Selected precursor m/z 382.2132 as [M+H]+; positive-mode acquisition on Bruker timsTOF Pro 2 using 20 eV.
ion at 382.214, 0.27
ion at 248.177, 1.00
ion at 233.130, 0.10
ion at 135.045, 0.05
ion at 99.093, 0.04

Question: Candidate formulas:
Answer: C22H27N3O3 (+1.8 ppm), C16H28N7O2P (+4.5 ppm), C20H24FN7 (-4.7 ppm), C17H27F4N3O2 (+5.2 ppm), C15H32FN5OS2 (+7.1 ppm); 50 CHNOPSFCl formulas within 10 ppm
Question: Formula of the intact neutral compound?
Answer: C22H27N3O3
Question: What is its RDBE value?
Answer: 11
Question: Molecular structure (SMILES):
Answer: C(=O)(c1ccc(C)cc1O)N1CCN(CC(=O)Nc2cccc(C)c2C)CC1
Question: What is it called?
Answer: N-(2,3-dimethylphenyl)-2-[4-(2-hydroxy-4-methylbenzoyl)piperazin-1-yl]acetamide
